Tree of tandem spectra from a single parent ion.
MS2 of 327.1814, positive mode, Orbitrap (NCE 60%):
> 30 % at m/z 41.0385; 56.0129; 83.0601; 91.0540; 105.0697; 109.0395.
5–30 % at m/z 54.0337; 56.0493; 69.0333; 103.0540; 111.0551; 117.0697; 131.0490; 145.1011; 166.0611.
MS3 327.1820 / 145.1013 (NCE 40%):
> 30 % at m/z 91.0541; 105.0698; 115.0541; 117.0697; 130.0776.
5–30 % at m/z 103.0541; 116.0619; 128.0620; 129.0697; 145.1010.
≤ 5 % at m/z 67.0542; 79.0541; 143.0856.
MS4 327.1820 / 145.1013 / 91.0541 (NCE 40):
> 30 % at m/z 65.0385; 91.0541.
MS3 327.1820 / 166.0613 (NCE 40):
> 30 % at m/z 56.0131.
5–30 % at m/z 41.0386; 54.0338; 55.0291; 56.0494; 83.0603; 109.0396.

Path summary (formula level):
C18H23N4O2+, minus C7H10N4O2 gives C11H13+, minus C4H6 gives C7H7+
C18H23N4O2+, minus C11H15N gives C7H8N3O2+
1. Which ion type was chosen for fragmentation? [M+H]+
2. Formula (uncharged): C18H22N4O2
3. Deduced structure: CC1(C)CN(C(=O)NCc2nc(C3CC3)no2)C1c1ccccc1
